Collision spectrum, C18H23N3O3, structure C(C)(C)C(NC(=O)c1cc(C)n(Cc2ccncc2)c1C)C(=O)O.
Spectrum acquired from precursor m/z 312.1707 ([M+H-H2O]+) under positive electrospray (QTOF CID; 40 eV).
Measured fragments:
	[242.093] 100 <C13H12N3O2+>
	[212.082] 67 <C12H10N3O+>
	[109.041] 63
	[201.066] 52 <C11H9N2O2+>
	[238.099] 45 <C14H12N3O+>
	[173.072] 44 <C10H9N2O+>
	[132.082] 44
	[184.113] 35
	[294.160] 30 <C18H20N3O+>
	[197.071] 24 <C12H9N2O+>
	[214.098] 23 <C12H12N3O+>
	[130.066] 22
